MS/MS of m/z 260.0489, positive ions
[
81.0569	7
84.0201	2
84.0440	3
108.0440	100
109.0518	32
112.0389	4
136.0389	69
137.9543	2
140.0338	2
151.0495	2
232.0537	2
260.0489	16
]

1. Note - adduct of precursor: [M+H]+
2. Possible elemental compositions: C6H8F3N3O5 (+0.1 ppm), C12H9N3O2S (+0.3 ppm), C12H6F5N (-1.6 ppm), C9H10FN3O3S (-4.1 ppm); 14 CHNOPSFCl formulas within 5 ppm
3. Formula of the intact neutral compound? C12H9N3O2S
4. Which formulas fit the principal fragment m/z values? 109.0518 C6H7NO+; 108.0440 C6H6NO+; 81.0569 C5H7N+
5. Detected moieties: pyridine, thiophene
6. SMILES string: Cn1c(-c2nc(-c3ccsc3)no2)cccc1=O
7. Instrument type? Orbitrap ID-X
8. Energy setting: NCE 30
